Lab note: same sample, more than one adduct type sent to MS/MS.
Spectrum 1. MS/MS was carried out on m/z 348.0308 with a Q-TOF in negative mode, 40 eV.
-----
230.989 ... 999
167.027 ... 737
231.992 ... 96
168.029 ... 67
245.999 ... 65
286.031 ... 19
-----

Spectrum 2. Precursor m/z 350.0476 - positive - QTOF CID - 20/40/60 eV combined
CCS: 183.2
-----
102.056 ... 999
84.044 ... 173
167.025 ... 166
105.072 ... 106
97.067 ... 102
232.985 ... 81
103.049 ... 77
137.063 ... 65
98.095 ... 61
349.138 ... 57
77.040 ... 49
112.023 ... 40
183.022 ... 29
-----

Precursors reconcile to 349.0381 from 348.0308 as [M-H]-, 349.0403 from 350.0476 as [M+H]+.
Q: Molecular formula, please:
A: C13H16ClNO6S
Q: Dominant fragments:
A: from the [M-H]- precursor, 245.999 C9H9ClNO3S-; 230.989 C9H8ClO3S-; 167.027 C9H8ClO-
Q: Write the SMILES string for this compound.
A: CC1Cc2cc(S(=O)(=O)NC(C(=O)O)C(C)O)cc(Cl)c2O1
